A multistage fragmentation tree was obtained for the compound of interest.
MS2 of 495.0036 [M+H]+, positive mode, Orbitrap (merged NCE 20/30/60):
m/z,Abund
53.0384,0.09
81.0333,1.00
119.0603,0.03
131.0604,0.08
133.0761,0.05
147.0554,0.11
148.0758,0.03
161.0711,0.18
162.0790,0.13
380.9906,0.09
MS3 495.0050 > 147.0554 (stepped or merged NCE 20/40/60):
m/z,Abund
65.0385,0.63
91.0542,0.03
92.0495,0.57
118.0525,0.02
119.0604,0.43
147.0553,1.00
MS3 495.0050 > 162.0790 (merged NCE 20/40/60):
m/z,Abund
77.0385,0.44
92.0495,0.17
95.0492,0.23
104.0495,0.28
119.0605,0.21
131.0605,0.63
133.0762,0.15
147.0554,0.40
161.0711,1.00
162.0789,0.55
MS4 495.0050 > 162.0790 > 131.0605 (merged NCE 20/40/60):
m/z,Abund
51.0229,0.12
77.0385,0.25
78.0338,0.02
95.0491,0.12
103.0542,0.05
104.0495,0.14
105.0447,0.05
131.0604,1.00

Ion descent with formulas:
C20H20BrN2O4S2+ -(C12H13BrO3S2)-> C8H7N2O+
C20H20BrN2O4S2+ -(C11H10BrO3S2)-> C9H10N2O+ -(CH3O)-> C8H7N2+
Question: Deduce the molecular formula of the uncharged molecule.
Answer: C20H19BrN2O4S2
Question: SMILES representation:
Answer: COc1ccc(C=NNS(=O)(=O)c2ccc(Br)cc2)cc1CSCc1ccco1
